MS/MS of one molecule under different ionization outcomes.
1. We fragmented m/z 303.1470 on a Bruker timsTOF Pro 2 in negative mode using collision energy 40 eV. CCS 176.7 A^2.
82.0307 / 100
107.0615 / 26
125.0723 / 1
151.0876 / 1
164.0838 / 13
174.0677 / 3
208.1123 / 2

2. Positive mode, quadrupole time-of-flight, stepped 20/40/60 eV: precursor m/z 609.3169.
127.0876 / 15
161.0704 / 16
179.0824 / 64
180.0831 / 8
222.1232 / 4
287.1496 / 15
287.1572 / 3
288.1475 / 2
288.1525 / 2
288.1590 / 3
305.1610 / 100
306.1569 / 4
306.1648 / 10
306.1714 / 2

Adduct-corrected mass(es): 304.1543 from 303.1470 as [M-H]-; 304.1548 from 609.3169 as [2M+H]+.
Formula: C15H20N4O3
Fragments: from the [2M+H]+ precursor, 305.1610 C15H21N4O3+, 287.1496 C15H19N4O2+, 179.0824 C9H11N2O2+, 161.0704 C9H9N2O+, 127.0876 C6H11N2O+
Smiles: Cc1cc(CN(C)C(=O)c2n[nH]c3c2CC(C)OC3C)no1
